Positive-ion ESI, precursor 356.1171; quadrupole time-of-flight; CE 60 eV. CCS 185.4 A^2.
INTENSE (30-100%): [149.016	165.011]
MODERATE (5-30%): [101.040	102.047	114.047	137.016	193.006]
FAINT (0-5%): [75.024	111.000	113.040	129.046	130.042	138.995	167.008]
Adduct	[M+H]+
Neutral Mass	355.1088
Precursor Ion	C19H19ClN3O2+
Formula	C19H18ClN3O2
Groups	amide, benzene ring, pyridine, piperazine, aryl chloride
Smiles	O=C(C1=Cc2cc(Cl)ccc2OC1)N1CCN(c2ccccn2)CC1
